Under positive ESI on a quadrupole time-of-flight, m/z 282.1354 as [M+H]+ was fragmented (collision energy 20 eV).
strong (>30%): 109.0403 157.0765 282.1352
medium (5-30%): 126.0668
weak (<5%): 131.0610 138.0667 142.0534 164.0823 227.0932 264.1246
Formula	C15H15N5O
Smiles	c1(C(=O)N2CC(Nc3cccc(C#N)c3)C2)ccn(C)n1
